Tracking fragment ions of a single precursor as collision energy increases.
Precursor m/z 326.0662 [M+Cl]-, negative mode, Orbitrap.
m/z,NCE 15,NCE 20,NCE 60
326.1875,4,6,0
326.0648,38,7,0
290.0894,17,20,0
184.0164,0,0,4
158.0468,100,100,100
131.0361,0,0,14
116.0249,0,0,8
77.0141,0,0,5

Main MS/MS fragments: 290.0894 C12H12N5O4-; 158.0468 C7H4N5-; 131.0361 C6H3N4-
From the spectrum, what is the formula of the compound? C12H13N5O4
What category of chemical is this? Pyrrolopyrimidine nucleosides and nucleotides
Assigned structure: N#Cc1cn(C2OC(CO)C(O)C2O)c2ncnc(N)c12
Name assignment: Toyocamycin
Where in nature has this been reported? Streptomyces diastatochromogenes, Streptomyces toyocaensis, among others
